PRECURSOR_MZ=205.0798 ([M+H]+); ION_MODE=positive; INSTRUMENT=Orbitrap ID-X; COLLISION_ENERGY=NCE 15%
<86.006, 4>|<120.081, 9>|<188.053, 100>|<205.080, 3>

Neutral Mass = 204.0721
Formula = C11H12N2S
Precursor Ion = C11H13N2S+
Fragments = 188.053 C11H10NS+; 120.081 C8H10N+; 86.006 C3H4NS+
Neutral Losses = H3N (ammonia) to 188.053
Name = (S)-2-phenyl-1-(thiazol-2-yl)ethanamine
Smiles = NC(Cc1ccccc1)c1nccs1
